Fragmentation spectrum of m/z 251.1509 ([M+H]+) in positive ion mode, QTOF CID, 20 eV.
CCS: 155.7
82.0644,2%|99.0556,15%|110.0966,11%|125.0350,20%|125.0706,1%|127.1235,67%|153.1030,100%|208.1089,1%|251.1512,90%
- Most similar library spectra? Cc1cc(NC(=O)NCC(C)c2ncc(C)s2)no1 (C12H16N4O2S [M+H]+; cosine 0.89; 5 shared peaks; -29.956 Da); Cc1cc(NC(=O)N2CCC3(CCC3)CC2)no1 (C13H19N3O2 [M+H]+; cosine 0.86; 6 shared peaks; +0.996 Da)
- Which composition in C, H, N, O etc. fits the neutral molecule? C12H18N4O2
- Determine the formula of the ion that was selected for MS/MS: C12H19N4O2+
- Assign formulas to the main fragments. 153.1030 C8H13N2O+; 127.1235 C7H15N2+; 125.0350 C5H5N2O2+
- Structure, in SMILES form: Cc1cc(NC(=O)NC2CCN(C3CC3)C2)no1
